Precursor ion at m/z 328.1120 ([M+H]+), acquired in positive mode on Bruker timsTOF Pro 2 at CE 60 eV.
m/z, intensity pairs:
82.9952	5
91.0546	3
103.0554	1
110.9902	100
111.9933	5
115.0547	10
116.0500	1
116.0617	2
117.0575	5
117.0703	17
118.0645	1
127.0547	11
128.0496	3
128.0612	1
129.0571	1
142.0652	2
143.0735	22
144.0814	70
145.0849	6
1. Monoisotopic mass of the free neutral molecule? 327.1041
2. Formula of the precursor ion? C17H18N3O2S+
3. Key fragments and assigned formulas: 144.0814 C10H10N+, 143.0735 C10H9N+, 127.0547 C10H7+, 115.0547 C9H7+, 110.9902 C5H3OS+
4. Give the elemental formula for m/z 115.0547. C9H7+
5. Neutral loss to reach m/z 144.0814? C7H8N2O2S
6. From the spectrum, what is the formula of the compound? C17H17N3O2S
7. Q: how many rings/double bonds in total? 11
8. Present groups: amide; benzene ring; indole; thiophene
9. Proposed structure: O=C(CNC(=O)c1cccs1)NCCc1c[nH]c2ccccc12
10. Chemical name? N-[2-(1H-indol-3-yl)ethyl]-2-[(thiophen-2-yl)formamido]acetamide
